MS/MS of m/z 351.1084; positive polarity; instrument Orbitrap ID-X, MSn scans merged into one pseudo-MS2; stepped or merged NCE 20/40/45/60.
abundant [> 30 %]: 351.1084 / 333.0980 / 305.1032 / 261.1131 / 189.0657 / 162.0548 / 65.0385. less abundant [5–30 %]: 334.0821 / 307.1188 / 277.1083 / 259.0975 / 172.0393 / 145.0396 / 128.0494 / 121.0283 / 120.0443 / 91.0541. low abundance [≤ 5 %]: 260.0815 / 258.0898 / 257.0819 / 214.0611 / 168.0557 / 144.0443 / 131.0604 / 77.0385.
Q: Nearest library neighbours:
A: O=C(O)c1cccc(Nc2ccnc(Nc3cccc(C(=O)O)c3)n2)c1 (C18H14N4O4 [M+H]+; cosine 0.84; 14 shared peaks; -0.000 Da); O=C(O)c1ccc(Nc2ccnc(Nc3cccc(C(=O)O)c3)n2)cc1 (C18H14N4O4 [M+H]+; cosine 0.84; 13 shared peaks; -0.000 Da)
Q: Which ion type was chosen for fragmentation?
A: [M+H]+
Q: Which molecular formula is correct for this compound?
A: C18H14N4O4
Q: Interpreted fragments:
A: 333.0980 C18H13N4O3+, 307.1188 C17H15N4O2+, 305.1032 C17H13N4O2+, 277.1083 C16H13N4O+, 261.1131 C16H13N4+
Q: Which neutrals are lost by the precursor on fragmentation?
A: H2O (water) to 333.0980; CO2 (carbon dioxide) to 307.1188; CH2O2 (formic acid (or H2O + CO)) to 305.1032
Q: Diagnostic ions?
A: 77.0385 = phenyl
Q: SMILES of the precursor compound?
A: O=C(O)c1ccc(Nc2nccc(Nc3cccc(C(=O)O)c3)n2)cc1
